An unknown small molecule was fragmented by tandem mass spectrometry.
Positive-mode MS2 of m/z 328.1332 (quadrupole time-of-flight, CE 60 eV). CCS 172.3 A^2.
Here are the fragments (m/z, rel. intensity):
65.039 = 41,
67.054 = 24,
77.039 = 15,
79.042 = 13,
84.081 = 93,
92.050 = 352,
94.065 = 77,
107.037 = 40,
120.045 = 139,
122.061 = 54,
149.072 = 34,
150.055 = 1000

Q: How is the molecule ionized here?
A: [M+H]+
Q: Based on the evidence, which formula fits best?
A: C14H21N3O4S
Q: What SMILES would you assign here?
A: C1CCC(NC(=O)c2ccc(C)n(C)c2=O)CN1S(C)(=O)=O
